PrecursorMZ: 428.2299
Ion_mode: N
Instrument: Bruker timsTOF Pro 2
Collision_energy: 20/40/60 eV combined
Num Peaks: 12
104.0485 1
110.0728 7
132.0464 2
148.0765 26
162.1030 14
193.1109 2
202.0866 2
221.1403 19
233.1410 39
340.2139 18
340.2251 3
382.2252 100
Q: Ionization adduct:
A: [M+HCOO]-
Q: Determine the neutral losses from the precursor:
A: CH2O2 (formic acid from the adduct) to 382.2252
Q: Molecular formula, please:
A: C21H29N5O2
Q: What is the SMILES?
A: CC(=O)N(CCC(=O)NC1CCCn2nc(C(C)C)nc21)Cc1ccccc1
